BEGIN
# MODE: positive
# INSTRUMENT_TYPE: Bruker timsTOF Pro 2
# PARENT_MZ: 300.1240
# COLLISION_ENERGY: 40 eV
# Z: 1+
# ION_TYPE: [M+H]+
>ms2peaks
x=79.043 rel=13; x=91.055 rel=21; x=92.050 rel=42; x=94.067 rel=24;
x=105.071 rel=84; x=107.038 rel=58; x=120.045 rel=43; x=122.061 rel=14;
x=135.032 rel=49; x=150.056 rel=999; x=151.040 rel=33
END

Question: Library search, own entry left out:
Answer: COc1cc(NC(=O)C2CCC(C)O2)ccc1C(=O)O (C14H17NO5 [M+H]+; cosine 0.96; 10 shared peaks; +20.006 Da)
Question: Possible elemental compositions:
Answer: C10H17N7O2S (+0.9 ppm), C18H13N5 (-1.2 ppm), C8H19FN5O4P (+2.9 ppm), C17H17NO4 (+3.2 ppm), C11H26NO2PS2 (+8.2 ppm); 32 CHNOPSFCl formulas within 10 ppm
Question: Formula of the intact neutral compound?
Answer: C17H17NO4
Question: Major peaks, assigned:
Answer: 150.056 C8H8NO2+, 107.038 C6H5NO+, 105.071 C8H9+
Question: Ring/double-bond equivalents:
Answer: 10
Question: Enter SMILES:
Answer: COc1cc(NC(=O)CCc2ccccc2)ccc1C(=O)O
